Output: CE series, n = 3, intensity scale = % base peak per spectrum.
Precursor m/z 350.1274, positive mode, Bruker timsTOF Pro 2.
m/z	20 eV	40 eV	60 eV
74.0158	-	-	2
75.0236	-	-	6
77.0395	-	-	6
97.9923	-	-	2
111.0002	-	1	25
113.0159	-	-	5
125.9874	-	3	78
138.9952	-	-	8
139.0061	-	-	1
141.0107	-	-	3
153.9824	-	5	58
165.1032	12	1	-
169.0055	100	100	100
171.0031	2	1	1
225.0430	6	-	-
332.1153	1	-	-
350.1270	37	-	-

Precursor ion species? [M+H]+. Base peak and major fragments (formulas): 169.0055 C8H6ClO2+, 111.0002 C6H4Cl+. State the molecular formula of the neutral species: C17H20ClN3O3. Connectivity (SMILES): COc1cccc(Cl)c1C(=O)NC1CCC(Cc2nnc(C)o2)C1.
